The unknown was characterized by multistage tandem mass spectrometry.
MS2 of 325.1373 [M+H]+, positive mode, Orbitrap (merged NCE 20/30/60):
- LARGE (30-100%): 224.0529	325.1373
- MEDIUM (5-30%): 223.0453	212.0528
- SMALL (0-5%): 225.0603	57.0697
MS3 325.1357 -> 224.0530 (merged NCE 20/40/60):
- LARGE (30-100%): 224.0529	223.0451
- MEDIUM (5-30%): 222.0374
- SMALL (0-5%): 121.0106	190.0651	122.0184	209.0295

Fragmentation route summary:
C19H21N2OS+ -(C5H11NO)-> C14H10NS+
Q: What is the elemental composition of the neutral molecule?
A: C19H20N2OS
Q: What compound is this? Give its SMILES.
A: CCCCC(=O)NCc1ccc(-c2nc3ccccc3s2)cc1
